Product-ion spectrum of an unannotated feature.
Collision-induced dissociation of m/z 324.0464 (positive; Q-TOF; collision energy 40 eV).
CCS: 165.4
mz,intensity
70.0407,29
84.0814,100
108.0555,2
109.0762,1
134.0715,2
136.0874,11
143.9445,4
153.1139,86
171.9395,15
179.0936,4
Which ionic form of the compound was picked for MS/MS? [M+H]+. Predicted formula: C12H14BrN5O. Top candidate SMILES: O=C(c1cc(Br)c[nH]1)N1CCCCC1c1nc[nH]n1.
